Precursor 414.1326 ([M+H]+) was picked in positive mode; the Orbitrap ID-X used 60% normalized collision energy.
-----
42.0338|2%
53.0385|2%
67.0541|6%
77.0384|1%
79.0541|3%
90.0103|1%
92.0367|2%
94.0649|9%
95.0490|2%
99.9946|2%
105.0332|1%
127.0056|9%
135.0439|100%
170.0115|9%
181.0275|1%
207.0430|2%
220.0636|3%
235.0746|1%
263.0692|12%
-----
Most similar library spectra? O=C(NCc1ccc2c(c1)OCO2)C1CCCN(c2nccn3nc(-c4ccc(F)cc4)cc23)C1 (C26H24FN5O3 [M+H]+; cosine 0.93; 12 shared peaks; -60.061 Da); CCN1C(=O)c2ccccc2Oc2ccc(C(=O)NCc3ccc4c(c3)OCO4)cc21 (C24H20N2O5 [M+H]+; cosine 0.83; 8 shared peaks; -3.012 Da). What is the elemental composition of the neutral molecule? C20H20ClN5O3. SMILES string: O=C(NCc1ccc2c(c1)OCO2)C1CCCN(c2nnc3c(Cl)cccn23)C1. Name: N-[(2H-1,3-BENZODIOXOL-5-YL)METHYL]-1-{8-CHLORO-[1,2,4]TRIAZOLO[4,3-A]PYRIDIN-3-YL}PIPERIDINE-3-CARBOXAMIDE.
